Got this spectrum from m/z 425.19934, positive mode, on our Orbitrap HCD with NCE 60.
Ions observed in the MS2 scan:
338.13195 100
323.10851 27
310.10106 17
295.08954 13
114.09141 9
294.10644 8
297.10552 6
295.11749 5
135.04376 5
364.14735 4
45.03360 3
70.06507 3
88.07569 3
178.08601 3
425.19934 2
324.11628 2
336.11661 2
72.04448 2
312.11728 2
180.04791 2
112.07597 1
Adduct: [M+H]+
Precursor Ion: C23H29N4O2S+
Fragments: 364.14735 C21H22N3OS+; 338.13195 C19H20N3OS+; 310.10106 C17H16N3OS+; 297.10552 C17H17N2OS+; 295.08954 C17H15N2OS+; 294.10644 C17H16N3S+; 114.09141 C6H12NO+; 45.03360 C2H5O+
Formula: C23H28N4O2S
Smiles: COc1ccc(-c2nc(N3CCN(CCO)CC3)c3c4c(sc3n2)CCCC4)cc1
